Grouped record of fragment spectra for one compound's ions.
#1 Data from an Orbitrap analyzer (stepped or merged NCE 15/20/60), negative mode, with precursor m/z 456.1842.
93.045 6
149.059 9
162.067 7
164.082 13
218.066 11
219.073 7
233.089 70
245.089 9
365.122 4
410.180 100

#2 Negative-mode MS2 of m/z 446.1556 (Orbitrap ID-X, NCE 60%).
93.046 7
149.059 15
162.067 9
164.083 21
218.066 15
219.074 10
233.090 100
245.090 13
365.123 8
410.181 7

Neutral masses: 411.1860 from 456.1842 as [M+HCOO]-, 411.1862 from 446.1556 as [M+Cl]-.
{"formula": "C22H23F2N5O", "fragments": "from the [M+HCOO]- precursor, 410.180 C22H22F2N5O-; 233.089 C13H11F2N2-; 218.066 C12H8F2N2-; 164.082 C8H10N3O-; 149.059 C7H7N3O-", "smiles": "CN(C)C(=O)c1cccnc1N1CCC(c2ncc(-c3ccc(F)c(F)c3)[nH]2)CC1"}
